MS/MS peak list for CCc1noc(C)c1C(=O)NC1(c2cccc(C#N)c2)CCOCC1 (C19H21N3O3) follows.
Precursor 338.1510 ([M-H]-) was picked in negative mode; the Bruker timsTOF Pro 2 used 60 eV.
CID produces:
65.9982 287
81.0214 105 C4H3NO-
82.0304 443 C4H4NO-
83.0503 210 C5H7O-
92.0505 548 C6H6N-
92.0585 77
94.0304 163 C5H4NO-
102.0362 999 C7H4N-
108.0463 164 C6H6NO-
109.0405 66 C5H5N2O-
110.0618 391 C6H8NO-
119.0233 65 C6H3N2O-
135.0217 59 C6H3N2O2-
137.0363 244 C6H5N2O2-
141.0461 283 C9H5N2-
151.0514 959 C7H7N2O2-
154.0660 182 C11H8N-
169.0423 126 C10H5N2O-
181.0400 54 C11H5N2O-
193.0757 58 C13H9N2-
CCS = 181.6
